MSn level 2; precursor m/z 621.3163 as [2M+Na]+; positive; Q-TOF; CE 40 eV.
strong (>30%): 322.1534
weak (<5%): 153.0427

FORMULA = C17H21N3O2
PRECURSOR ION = C34H42N6NaO4+
NAME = N-[2-(oxan-2-yl)propan-2-yl]-1,7-naphthyridine-8-carboxamide
SMILES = CC(C)(NC(=O)c1nccc2cccnc12)C1CCCCO1
